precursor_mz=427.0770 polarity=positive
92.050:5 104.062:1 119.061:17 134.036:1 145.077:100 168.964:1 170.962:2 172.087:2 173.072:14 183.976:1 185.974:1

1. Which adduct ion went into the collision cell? [M+H]+
2. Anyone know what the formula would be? C20H19BrN4O2
3. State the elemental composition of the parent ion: C20H20BrN4O2+
4. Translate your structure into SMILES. Cc1cccn2cc(CC(=O)N3CCNC(=O)C3c3ccc(Br)cc3)nc12
5. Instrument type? Bruker timsTOF Pro 2
6. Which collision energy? 60 eV
7. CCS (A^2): 193.7
